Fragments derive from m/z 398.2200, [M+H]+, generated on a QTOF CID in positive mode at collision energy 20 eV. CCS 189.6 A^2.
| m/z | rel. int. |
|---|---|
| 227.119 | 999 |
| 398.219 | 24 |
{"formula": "C21H27N5O3", "groups": "amide; methoxy; benzene ring; pyrazole", "smiles": "COCCc1noc(CN(C)C(=O)c2cnn(-c3ccc(C)cc3)c2C(C)C)n1"}
